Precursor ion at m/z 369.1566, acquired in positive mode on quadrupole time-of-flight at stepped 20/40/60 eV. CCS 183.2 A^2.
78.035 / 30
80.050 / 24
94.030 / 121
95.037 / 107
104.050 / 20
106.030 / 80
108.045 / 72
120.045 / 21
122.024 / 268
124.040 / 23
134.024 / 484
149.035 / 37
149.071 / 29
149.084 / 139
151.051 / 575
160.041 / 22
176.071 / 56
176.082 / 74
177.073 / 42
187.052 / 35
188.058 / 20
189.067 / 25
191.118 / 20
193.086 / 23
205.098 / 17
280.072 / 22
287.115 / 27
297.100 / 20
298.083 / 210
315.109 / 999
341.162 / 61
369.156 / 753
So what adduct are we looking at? [M+H]+. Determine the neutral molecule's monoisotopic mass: 368.1485. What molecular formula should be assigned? C19H20N4O4. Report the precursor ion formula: C19H21N4O4+. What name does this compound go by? 5-[2-(2-cyclobutoxypyridine-4-carbonyl)-2-azabicyclo[2.1.1]hexan-5-yl]-1,3-oxazole-4-carboxamide. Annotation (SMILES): C1CCC1Oc1cc(C(=O)N2CC3CC2C3c2ocnc2C(N)=O)ccn1.
